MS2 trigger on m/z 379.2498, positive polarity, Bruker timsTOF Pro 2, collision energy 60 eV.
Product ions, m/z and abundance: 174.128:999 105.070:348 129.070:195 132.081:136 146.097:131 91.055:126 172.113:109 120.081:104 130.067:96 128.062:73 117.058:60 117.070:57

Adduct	[M+H]+
Formula	C23H30N4O
Smiles	c1(C(CN2CCCC2)NC(=O)NCC2NCCc3ccccc32)ccccc1
